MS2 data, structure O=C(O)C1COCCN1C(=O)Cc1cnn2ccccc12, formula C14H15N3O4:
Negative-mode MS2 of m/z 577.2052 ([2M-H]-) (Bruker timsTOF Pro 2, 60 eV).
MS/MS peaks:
peaks = [(130.051,100),(131.061,11),(157.042,14),(175.052,29)]
CCS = 222.4
